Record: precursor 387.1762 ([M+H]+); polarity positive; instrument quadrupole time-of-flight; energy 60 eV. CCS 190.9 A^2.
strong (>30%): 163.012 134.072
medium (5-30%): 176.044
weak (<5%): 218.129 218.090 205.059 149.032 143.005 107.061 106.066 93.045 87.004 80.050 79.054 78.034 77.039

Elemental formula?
C16H21F3N6O2
Predicted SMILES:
COCc1nc2n(n1)CC(NC(=O)c1cnn(C(C)C)c1C(F)(F)F)CC2
